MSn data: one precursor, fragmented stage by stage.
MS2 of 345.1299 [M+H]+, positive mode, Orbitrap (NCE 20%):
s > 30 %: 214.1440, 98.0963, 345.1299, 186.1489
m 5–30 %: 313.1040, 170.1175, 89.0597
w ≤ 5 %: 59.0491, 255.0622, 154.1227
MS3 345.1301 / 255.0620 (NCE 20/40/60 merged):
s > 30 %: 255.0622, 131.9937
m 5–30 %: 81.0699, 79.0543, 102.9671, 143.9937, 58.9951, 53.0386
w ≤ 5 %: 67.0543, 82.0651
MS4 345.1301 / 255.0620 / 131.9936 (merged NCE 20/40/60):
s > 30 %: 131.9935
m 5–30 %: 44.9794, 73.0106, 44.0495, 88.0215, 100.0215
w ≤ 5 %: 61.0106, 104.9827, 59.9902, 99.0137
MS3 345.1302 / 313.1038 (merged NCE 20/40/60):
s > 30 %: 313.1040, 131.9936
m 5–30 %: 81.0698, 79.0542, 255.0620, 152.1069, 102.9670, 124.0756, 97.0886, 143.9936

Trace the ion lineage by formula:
C15H25N2O3S2+, minus C4H10O2 gives C11H15N2OS2+, minus C7H9NO gives C4H6NS2+
C15H25N2O3S2+, minus CH4O gives C14H21N2O2S2+
Formula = C15H24N2O3S2
Smiles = COCC(OC)C(=O)N1CCC(CSc2nc(C)cs2)CC1
